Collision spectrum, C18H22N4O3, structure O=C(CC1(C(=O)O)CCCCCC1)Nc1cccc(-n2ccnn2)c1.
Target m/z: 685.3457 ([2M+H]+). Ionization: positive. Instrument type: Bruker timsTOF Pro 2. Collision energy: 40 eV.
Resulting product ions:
343.177 , 100; 297.171 , 22; 325.167 , 20; 161.083 , 8
